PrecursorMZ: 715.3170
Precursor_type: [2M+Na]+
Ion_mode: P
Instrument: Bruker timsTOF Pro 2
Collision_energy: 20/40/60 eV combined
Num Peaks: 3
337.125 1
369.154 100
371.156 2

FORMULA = C17H22N4O4
